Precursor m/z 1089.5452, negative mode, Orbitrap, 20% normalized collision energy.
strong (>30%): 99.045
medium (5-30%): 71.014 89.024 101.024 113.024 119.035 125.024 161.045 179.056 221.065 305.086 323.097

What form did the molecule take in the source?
[M+HCOO]-
Elemental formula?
C52H84O21
What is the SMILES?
CC=C(C)C(=O)OC1C(C)OC(OC2C(C)OC(OC3CCC4(C)C(=CCC5C4CCC4(C)C(C(C)OC6OC(COC7OC(CO)C(O)C(O)C7O)C(O)C(O)C6O)CCC54O)C3)CC2OC)C(O)C1OC
